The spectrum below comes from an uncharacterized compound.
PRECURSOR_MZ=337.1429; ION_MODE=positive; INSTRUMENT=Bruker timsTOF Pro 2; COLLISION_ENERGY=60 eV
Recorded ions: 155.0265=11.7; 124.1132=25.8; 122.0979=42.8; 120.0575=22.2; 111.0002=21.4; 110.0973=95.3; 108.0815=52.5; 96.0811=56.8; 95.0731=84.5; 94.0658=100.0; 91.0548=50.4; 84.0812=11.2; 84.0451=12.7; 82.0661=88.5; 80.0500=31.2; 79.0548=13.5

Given [M+H]+, one obtains M = 337.1429 - 1.0073 = 336.1356 Da.
Accurate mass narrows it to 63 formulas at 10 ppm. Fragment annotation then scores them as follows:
C11H18F2N6O4 -0.4 ppm, 100%
C16H21ClN4O2 +1.0 ppm, 100%
C15H21N4O3P +1.5 ppm, 100%
C14H17FN6O3 +3.0 ppm, 100%
Same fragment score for C16H21ClN4O2 and C11H18F2N6O4; reported formula C16H21ClN4O2 (error +1.0 ppm, RDBE 8).
Main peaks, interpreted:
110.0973 C7H12N+, loss of C9H10ClN3O2
108.0815 C7H10N+, loss of C9H12ClN3O2
96.0811 C6H10N+, loss of C10H12ClN3O2
95.0731 C6H9N+, loss of C10H13ClN3O2
94.0658 C6H8N+, loss of C10H14ClN3O2
91.0548 C7H7+, loss of C9H15ClN4O2
82.0661 C5H8N+, loss of C11H14ClN3O2
ID: OC1(Cn2ccnn2)CCCN(CCOc2ccccc2Cl)C1  FORMULA: C16H21ClN4O2
